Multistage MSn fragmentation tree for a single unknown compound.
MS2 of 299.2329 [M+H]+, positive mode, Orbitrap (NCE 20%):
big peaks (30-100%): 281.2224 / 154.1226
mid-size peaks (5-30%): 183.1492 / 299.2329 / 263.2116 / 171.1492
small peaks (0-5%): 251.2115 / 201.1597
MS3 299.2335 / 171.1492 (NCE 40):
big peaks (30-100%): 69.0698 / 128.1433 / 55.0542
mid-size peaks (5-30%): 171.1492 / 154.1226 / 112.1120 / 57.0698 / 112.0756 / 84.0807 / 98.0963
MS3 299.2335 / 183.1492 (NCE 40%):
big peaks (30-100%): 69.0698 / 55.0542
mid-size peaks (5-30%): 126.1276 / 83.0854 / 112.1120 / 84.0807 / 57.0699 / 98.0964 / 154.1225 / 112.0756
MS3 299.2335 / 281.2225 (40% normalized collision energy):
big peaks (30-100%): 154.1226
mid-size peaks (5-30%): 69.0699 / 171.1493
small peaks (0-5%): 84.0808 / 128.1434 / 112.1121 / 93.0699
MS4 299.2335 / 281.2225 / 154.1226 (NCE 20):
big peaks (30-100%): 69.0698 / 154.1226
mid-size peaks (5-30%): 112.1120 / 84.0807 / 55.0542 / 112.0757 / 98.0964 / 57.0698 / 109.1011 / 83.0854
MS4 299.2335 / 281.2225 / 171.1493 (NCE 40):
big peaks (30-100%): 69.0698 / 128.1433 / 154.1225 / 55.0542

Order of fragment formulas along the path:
C16H31N2O3+, minus C7H12O2 gives C9H19N2O+
C16H31N2O3+, minus C6H12O2 gives C10H19N2O+
C16H31N2O3+, minus H2O gives C16H29N2O2+, minus C7H13NO gives C9H16NO+
C16H31N2O3+, minus H2O gives C16H29N2O2+, minus C7H10O gives C9H19N2O+
{"formula": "C16H30N2O3", "smiles": "N(CCC1(O)CCOCC1)C(=O)N1CCCC(C)(C)CC1"}
